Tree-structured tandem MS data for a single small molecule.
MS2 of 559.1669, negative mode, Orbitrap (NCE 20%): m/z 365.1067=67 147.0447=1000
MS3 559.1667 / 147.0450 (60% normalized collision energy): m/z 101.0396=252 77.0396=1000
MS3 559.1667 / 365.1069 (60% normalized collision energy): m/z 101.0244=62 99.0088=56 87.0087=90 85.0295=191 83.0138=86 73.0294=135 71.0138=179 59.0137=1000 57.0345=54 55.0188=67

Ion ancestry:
C24H31O15-, minus C15H24O13 gives C9H7O2-
C24H31O15-, minus C10H10O4 gives C14H21O11-
{"adduct": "[M+HCOO]-", "formula": "C23H30O13", "smiles": "CC(=O)OCC1OC(OC2(CO)OC(CO)C(OC(=O)C=Cc3ccccc3)C2O)C(O)C(O)C1O"}
